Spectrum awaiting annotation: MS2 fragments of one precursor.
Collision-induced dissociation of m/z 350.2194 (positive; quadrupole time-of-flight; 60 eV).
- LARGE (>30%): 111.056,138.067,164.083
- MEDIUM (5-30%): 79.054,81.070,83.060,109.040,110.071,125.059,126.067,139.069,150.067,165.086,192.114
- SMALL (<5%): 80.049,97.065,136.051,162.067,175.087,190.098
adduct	[M+H]+
formula	C17H27N5O3
groups	aniline nitrogen, urea, piperidine
smiles	C1CC(NC(=O)NCCC2CCCO2)CCN1c1nccn(C)c1=O
